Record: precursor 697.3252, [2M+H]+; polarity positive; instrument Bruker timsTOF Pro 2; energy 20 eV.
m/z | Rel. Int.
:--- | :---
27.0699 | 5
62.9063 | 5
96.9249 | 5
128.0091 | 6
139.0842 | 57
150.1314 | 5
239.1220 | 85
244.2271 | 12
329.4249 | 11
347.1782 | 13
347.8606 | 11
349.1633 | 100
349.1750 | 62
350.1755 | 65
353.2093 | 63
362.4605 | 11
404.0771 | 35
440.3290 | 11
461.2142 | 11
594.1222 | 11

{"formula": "C20H20N4O2"}
